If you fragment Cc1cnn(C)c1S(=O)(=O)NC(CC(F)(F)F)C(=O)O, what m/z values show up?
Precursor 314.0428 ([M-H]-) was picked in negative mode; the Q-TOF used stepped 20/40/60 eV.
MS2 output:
> 30 %: 159.0238. 5–30 %: 95.0607 / 174.0343 / 314.0424. ≤ 5 %: 68.0495.
Ion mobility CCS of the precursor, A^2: 164.8
